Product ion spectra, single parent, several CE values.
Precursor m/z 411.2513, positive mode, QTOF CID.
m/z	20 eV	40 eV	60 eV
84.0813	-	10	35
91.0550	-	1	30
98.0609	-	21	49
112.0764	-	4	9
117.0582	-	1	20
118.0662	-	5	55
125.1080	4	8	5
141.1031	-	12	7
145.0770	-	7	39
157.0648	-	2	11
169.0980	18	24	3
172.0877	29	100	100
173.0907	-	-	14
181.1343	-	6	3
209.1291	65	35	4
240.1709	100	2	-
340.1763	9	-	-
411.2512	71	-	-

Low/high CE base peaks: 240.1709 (C12H22N3O2+) / 172.0877 (C10H10N3+).
adduct: [M+H]+
fragments: 240.1709 C12H22N3O2+; 209.1291 C11H17N2O2+; 172.0877 C10H10N3+; 169.0980 C8H13N2O2+; 157.0648 C11H9O+; 141.1031 C7H13N2O+; 98.0609 C5H8NO+; 91.0550 C7H7+
formula: C22H30N6O2
smiles: CC(c1ccc(-n2cncn2)cc1)N(C)C(=O)C1CCCN(C(=O)N2CCCC2)C1
